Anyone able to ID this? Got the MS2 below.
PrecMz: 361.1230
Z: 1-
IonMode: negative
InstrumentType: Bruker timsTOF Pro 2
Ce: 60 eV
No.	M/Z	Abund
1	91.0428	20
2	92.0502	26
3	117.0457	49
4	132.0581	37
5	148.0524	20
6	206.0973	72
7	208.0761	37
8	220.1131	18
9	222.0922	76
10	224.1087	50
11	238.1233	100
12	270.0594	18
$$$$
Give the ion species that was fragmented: [M-H]-. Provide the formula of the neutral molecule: C18H22N2O4S. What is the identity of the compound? 2-[2-methoxy-4-methyl-5-(propan-2-yl)benzenesulfonamido]benzamide. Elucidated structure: COc1cc(C)c(C(C)C)cc1S(=O)(=O)Nc1ccccc1C(N)=O.
